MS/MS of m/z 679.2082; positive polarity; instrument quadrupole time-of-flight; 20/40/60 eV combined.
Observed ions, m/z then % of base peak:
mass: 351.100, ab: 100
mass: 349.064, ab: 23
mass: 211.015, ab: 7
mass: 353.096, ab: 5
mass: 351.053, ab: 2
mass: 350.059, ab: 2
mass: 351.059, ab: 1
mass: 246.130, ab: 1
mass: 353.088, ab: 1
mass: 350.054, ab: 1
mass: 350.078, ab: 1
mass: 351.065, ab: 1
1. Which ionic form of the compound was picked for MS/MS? [2M+Na]+
2. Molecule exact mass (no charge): 328.1093
3. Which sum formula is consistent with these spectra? C14H20N2O5S
4. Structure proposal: COc1cncc(S(=O)(=O)NC2(CC(=O)O)CCCCC2)c1
